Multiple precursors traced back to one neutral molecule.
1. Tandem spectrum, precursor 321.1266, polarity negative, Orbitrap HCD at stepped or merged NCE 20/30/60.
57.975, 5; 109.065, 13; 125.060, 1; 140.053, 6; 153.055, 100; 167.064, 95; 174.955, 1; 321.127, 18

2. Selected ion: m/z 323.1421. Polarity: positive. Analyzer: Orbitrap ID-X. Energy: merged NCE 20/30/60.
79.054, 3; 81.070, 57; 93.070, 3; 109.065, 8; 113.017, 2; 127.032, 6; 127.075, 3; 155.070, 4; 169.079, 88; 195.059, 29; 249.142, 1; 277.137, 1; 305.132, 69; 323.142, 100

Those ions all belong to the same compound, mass 322.1339 from 321.1266 as [M-H]-, 322.1348 from 323.1421 as [M+H]+.
Formula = C16H22N2O3S
Fragments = from the [M+H]+ precursor, 305.132 C16H21N2O2S+; 195.059 C9H11N2OS+; 169.079 C8H13N2S+; 109.065 C7H9O+; 81.070 C6H9+
Smiles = CC1CCc2nc(NC(=O)C3CCCCC3C(=O)O)sc2C1
